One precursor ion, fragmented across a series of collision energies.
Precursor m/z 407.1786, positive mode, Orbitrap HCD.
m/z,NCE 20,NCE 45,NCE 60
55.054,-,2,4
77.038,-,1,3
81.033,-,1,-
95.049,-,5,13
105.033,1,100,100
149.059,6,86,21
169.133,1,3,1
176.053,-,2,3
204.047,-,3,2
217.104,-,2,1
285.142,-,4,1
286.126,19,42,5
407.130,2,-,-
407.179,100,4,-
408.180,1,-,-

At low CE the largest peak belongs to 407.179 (C24H27N2O2S+); by high CE, 105.033 (C7H5O+) is largest.
{"adduct": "[M+H]+", "fragments": "286.126 C17H20NOS+; 105.033 C7H5O+", "formula": "C24H26N2O2S", "smiles": "O=C(N=c1scc(-c2ccc(C3CCCCC3)cc2)n1CCO)c1ccccc1", "name": "N-(4-(4-cyclohexylphenyl)-3-(2-hydroxyethyl)-1,3-thiazol-2(3H)-ylidene)benzamide"}
